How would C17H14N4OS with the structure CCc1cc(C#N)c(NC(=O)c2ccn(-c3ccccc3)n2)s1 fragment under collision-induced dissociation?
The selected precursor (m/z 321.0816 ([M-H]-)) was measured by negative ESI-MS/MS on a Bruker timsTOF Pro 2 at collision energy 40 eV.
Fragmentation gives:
peak_mz | 92.0507 | 116.0503 | 135.0026 | 143.0618 | 150.0256 | 321.0810
INTENSITY | 0.36 | 0.06 | 0.07 | 1.00 | 0.05 | 0.04
